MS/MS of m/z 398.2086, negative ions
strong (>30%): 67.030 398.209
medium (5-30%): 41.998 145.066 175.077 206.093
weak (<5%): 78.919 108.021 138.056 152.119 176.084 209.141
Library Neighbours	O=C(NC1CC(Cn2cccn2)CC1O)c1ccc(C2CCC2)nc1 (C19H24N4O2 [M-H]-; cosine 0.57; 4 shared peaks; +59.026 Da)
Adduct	[M-H]-
Candidate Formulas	C22H29N3O4 (+0.2 ppm), C15H35ClN5O3P (-1.8 ppm), C13H28F3N9S (+4.6 ppm); 32 CHNOPSFCl formulas within 5 ppm
Formula	C22H29N3O4
Diagnostic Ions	41.998 = cyanate
Rdbe	10
Smiles	COc1ccc(C2(C(=O)NC3CC(Cn4ccnc4)CC3O)CCOCC2)cc1
Instrument	Orbitrap ID-X
Collision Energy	NCE 20/45/60 merged
